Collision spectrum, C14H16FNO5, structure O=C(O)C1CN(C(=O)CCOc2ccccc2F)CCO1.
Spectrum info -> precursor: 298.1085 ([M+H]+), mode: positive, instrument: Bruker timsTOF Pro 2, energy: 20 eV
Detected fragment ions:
86.0607 29
125.0403 9
130.0502 8
132.0660 100
167.0508 37
186.0765 70
252.1037 24
298.1092 61
Ion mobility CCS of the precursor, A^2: 164.2
